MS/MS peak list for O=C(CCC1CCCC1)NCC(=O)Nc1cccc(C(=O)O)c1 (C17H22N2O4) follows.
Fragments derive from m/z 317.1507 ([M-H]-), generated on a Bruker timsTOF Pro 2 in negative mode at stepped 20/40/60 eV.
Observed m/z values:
    productMz:92.050; i:0.76; assignment:C6H6N-
    productMz:114.055; i:0.03; assignment:C5H8NO2-
    productMz:136.041; i:0.02; assignment:C7H6NO2-
    productMz:136.051; i:0.03
    productMz:149.072; i:0.98; assignment:C8H9N2O-
    productMz:180.103; i:0.16; assignment:C10H14NO2-
    productMz:193.062; i:0.20; assignment:C9H9N2O3-
    productMz:272.130; i:0.06; assignment:C16H18NO3-
    productMz:273.160; i:0.19; assignment:C16H21N2O2-
    productMz:317.151; i:1.00; assignment:C17H21N2O4-
Ion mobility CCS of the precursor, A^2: 185.7
